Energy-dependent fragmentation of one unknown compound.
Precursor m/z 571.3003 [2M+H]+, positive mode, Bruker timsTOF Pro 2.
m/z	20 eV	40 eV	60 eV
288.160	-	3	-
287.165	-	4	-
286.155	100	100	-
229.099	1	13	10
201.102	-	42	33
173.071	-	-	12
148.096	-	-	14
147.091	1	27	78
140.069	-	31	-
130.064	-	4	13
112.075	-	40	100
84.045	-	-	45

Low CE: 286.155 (C16H20N3O2+) most intense. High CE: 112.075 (C6H10NO+) most intense.
{"fragments": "286.155 C16H20N3O2+; 229.099 C13H13N2O2+; 201.102 C12H13N2O+; 173.071 C10H9N2O+; 147.091 C9H11N2+; 112.075 C6H10NO+; 84.045 C4H6NO+", "formula": "C16H19N3O2", "smiles": "CCc1ccccc1-c1noc(C2CC(=O)N(CC)C2)n1"}
